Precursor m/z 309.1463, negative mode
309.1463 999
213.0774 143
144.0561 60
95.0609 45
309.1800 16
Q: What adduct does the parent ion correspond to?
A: [M-H]-
Q: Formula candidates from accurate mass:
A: C16H18N6O (-2.0 ppm), C15H22N2O5 (+2.3 ppm), C18H21F3O (-2.8 ppm), C13H27O6P (-3.1 ppm), C18H27ClS (+4.4 ppm); 16 CHNOPSFCl formulas within 5 ppm
Q: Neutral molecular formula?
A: C16H18N6O
Q: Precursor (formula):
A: C16H17N6O-
Q: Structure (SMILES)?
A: c1(C)cc(C)n(CCNC(=O)c2cc(-c3ccccn3)n[nH]2)n1
Q: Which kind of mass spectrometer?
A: Orbitrap ID-X
Q: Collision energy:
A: NCE 20
